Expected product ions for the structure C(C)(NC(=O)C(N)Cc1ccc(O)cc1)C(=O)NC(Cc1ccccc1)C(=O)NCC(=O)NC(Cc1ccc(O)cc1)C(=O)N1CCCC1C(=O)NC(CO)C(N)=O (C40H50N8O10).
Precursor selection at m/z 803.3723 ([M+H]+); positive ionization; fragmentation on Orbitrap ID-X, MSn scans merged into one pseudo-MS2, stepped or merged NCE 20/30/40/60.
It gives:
65.0385 145 C5H5+
70.0650 999 C4H8N+
77.0385 44 C6H5+
91.0541 497 C7H7+
95.0490 51 C6H7O+
103.0541 105 C8H7+
107.0491 69 C7H7O+
119.0490 164 C8H7O+
120.0806 387 C8H10N+
136.0756 737 C8H10NO+
157.0971 99 C7H13N2O2+
162.0914 159 C10H12NO+
185.0921 86 C8H13N2O3+
191.1182 62 C11H15N2O+
202.1187 434 C8H16N3O3+
207.1130 49 C11H15N2O2+
219.1133 43 C12H15N2O2+
235.1082 62 C12H15N2O3+
254.1184 67
276.1348 44 C14H18N3O3+
